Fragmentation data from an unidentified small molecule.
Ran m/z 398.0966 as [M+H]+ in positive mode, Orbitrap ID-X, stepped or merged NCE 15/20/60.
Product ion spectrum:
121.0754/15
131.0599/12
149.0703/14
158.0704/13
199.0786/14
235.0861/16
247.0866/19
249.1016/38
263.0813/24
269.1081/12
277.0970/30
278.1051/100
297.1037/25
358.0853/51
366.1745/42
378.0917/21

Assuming [M+H]+, what neutral mass results? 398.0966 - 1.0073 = 397.0893 Da.
Mass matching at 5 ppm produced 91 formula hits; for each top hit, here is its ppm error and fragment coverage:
C10H14F3N9O3S +0.2 ppm, 75%
C12H18ClF2N7O2S -1.5 ppm, 86%
C13H21F5NO3PS -1.7 ppm, 77%
C17H14F3N3O5 +1.9 ppm, 75%
C17H17F2N3O4S -3.7 ppm, 91%
Assigned: C17H17F2N3O4S; ppm error -3.7; rings + double bonds 10.
So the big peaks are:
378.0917 C17H17FN3O4S+, loss of hydrogen fluoride (FH)
358.0853 C17H16N3O4S+, loss of F2H2
297.1037 C17H14FN2O2+, loss of FH4NO2S
278.1051 C17H14N2O2+, loss of F2H4NO2S
277.0970 C17H13N2O2+, loss of F2H5NO2S
269.1081 C16H14FN2O+, loss of CH4FNO3S
131.0599 C8H7N2+, loss of C9H11F2NO4S
Proposed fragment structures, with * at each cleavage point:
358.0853 *C(*)(C(=O)Nc1ccc2c(c1)N(S(N)(=O)=O)CC2)c1ccc(OC)cc1
131.0599 *Nc1ccc2c(c1)N(*)CC2
The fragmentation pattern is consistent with COc1ccc(C(F)(F)C(=O)Nc2ccc3c(c2)N(S(N)(=O)=O)CC3)cc1, formula C17H17F2N3O4S.
